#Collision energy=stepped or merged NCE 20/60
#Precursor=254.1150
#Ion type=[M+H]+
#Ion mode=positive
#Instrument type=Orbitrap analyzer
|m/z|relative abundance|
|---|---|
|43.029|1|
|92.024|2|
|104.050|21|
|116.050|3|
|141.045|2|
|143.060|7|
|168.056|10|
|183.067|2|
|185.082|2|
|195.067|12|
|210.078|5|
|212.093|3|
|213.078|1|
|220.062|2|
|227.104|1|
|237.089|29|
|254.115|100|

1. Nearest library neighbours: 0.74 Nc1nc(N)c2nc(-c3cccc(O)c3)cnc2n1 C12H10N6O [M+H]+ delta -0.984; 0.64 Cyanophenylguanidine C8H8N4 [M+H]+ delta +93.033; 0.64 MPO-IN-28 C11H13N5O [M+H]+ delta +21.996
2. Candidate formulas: C14H14F3N (-0.4 ppm), C12H11N7 (+0.5 ppm), C9H20FN3S2 (-2.2 ppm), C11H15F4NO (-5.0 ppm); 9 CHNOPSFCl formulas within 5 ppm
3. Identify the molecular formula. C12H11N7
4. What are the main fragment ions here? 237.089 C12H9N6+
5. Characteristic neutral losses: H3N (ammonia) to 237.089
6. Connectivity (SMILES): Nc1nc(N)nc2nc(N)c(-c3ccccc3)nc12
7. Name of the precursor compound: triamterene
